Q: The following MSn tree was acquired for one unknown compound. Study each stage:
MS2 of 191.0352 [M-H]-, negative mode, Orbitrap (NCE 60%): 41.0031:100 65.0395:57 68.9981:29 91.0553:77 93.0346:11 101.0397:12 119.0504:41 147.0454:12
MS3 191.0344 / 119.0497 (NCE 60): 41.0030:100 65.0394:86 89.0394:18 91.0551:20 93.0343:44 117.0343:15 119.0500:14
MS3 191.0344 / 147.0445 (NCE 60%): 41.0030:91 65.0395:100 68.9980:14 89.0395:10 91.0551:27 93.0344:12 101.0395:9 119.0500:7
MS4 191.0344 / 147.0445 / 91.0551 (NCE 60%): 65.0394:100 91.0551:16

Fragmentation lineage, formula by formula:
C10H7O4-, minus C2O3 gives C8H7O-
C10H7O4-, minus CO2 gives C9H7O2-, minus C2O2 gives C7H7-
formula	C10H8O4
name	8-hydroxy-2H-chromene-3-carboxylic acid
smiles	O=C(O)C1=Cc2cccc(O)c2OC1
